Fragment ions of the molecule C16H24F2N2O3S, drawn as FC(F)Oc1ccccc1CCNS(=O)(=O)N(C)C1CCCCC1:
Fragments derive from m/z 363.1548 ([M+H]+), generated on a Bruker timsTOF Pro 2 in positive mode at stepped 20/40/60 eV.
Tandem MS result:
mz <- c(148.0760, 121.0651, 261.0707, 168.0823, 120.0811, 241.0645, 103.0547, 118.0656, 91.0547, 77.0393, 214.0537, 171.0619, 93.0704)
RelativeIntensity <- c(100, 81, 48, 44, 24, 23, 17, 17, 13, 8, 8, 6, 6)
ann <- c("C9H10NO+", "C8H9O+", "C10H14FN2O3S+", "C9H11FNO+", "C8H10N+", "C10H13N2O3S+", "C8H7+", "C8H8N+", "C7H7+", NA, "C9H12NO3S+", "C9H9F2O+", "C7H9+")
